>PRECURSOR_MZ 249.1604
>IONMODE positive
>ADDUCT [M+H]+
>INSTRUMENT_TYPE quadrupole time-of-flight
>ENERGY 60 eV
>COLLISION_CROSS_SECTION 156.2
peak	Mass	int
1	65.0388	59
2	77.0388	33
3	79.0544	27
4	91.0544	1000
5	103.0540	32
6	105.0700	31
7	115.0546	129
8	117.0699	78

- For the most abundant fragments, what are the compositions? 117.0699 C9H9+; 115.0546 C9H7+; 91.0544 C7H7+
- Fragment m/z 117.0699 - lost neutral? C5H12N2O2
- Telltale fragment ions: 91.0544 = benzyl/tropylium, 77.0388 = phenyl
- Best-fit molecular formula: C14H20N2O2
- IHD? 6
- Annotation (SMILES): C=C(C)CNC(=O)NC(CO)Cc1ccccc1
